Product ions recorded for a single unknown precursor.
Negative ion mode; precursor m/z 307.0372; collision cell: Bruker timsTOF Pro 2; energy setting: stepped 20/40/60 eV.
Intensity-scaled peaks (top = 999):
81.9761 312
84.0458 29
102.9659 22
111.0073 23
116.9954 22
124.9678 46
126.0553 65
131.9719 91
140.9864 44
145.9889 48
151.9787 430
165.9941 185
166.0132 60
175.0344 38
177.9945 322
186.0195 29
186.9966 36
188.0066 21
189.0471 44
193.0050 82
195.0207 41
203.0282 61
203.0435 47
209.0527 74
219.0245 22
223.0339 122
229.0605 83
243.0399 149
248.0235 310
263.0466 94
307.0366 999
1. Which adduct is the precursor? [M-H]-
2. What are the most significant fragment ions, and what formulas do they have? 248.0235 C9H7F3N2OS-, 151.9787 C4HF3NS-, 81.9761 C3NS-
3. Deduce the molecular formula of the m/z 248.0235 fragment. C9H7F3N2OS-
4. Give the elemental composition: C11H11F3N2O3S
5. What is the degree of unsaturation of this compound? 6
6. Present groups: carboxylic acid; amide; thiazole; trifluoromethyl
7. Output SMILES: CN(Cc1nc(C(F)(F)F)cs1)C(=O)C1CC1C(=O)O
